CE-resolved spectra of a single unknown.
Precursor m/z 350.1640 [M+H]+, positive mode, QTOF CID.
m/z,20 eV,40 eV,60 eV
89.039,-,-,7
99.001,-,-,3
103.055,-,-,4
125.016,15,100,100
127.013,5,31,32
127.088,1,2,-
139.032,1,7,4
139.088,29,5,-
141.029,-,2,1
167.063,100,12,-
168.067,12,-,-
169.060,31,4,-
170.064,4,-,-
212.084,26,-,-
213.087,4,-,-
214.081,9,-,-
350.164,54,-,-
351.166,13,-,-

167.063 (C10H12Cl+) dominates at low energy and 125.016 (C7H6Cl+) at high energy.
1. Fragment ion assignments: 212.084 C11H15ClNO+; 167.063 C10H12Cl+; 139.088 C7H11N2O+; 125.016 C7H6Cl+
2. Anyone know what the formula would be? C18H24ClN3O2
3. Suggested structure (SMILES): CC(C)c1noc(CCNC(=O)C(C)(C)Cc2cccc(Cl)c2)n1
